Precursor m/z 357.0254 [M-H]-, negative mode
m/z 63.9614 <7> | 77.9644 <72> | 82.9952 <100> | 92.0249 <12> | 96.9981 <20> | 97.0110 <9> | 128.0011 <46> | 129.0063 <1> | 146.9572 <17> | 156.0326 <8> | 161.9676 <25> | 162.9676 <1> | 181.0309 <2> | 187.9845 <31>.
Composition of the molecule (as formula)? C13H15ClN4O2S2
Structure, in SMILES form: s1cccc1S(=O)(=O)NC1CCN(c2ncc(Cl)cn2)CC1
Instrument: Bruker timsTOF Pro 2
Collision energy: 60 eV
CCS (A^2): 193.1
